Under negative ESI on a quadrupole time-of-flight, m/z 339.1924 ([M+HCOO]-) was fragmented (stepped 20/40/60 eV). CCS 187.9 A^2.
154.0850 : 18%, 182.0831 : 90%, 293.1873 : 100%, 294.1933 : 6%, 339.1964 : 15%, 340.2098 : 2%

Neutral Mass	294.1943
Formula	C16H26N2O3
Fragments	293.1873 C16H25N2O3-, 182.0831 C9H12NO3-
Neutral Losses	CH2O2 (formic acid from the adduct) to 293.1873
Name	1-cyclohexyl-5-oxo-N-[(oxolan-2-yl)methyl]pyrrolidine-3-carboxamide
Smiles	C1C(C(=O)NCC2CCCO2)CC(=O)N1C1CCCCC1
